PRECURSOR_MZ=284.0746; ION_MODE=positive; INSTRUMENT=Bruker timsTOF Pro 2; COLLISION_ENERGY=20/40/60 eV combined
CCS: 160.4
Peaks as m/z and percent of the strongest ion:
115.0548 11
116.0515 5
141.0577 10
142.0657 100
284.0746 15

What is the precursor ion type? [M+H]+. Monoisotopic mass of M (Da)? 283.0667. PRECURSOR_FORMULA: C16H14NO2S+. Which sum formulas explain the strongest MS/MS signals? 142.0657 C10H8N+; 141.0577 C10H7N+. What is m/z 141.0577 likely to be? C10H7N+. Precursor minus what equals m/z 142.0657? C6H6O2S. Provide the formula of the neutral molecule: C16H13NO2S. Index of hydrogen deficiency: 11. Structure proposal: O=S(=O)(Cc1cccc2cccnc12)c1ccccc1. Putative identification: 8-[(benzenesulfonyl)methyl]quinoline.
